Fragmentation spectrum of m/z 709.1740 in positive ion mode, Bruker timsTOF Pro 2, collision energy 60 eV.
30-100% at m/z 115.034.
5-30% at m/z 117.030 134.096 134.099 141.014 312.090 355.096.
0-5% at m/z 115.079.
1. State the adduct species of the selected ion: [2M+H]+
2. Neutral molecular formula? C14H18N4O3S2
3. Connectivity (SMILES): Cc1cnc(NC(=O)NCc2ccc(S(=O)(=O)N(C)C)cc2)s1
